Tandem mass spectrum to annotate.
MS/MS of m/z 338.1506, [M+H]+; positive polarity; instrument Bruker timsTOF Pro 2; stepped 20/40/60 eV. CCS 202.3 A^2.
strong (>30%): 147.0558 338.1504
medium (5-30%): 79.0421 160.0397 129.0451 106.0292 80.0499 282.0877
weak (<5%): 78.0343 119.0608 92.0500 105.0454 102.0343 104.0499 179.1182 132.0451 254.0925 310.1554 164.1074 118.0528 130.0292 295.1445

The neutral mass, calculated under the [M+H]+ assumption, is 338.1506 - 1.0073 = 337.1433 Da.
There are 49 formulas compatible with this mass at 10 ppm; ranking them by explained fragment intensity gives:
C12H19N9OS 0.0 ppm, 100%
C19H19N3O3 +2.0 ppm, 100%
C14H20ClN7O +4.6 ppm, 100%
C13H20N7O2P +5.1 ppm, 100%
Candidate C19H19N3O3 preferred (+2.0 ppm, RDBE 12); candidates such as C12H19N9OS achieve the same coverage only with more heteroatom kinds.
MS2 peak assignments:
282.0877 C15H12N3O3+, loss of butene (C4H8)
147.0558 C8H7N2O+, loss of C11H13NO2
129.0451 C8H5N2+, loss of C11H15NO3
106.0292 C6H4NO+, loss of C13H16N2O2
80.0499 C5H6N+, loss of C14H14N2O3
79.0421 C5H5N+, loss of C14H15N2O3
78.0343 C5H4N+, loss of C14H16N2O3
Conclusion: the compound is CC(C)(C)c1ccc(O)c(NC(=O)c2cc(-c3cccnc3)on2)c1, formula C19H19N3O3.
